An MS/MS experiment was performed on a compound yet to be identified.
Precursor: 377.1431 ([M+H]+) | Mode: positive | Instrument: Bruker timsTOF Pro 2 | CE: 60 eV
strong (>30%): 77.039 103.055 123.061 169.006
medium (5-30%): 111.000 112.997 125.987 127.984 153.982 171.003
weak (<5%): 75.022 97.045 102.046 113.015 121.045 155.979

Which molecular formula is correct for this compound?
C20H22ClFN2O2
SMILES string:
COc1ccc(Cl)cc1C(=O)N1CCN(C(C)c2cccc(F)c2)CC1
